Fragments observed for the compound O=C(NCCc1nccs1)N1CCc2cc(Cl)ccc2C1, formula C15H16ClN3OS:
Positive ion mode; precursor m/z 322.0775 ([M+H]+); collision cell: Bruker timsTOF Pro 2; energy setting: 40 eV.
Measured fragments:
strong (>30%): 112.022 [C5H6NS+] 155.028 [C6H7N2OS+]
medium (5-30%): 151.031 [C9H8Cl+] 168.058 [C9H11ClN+] 176.027 [C10H7ClN+] 194.037 [C10H9ClNO+]
weak (<5%): 132.081 [C9H10N+] 139.032 [C8H8Cl+] 159.068
CCS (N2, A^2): 176.7
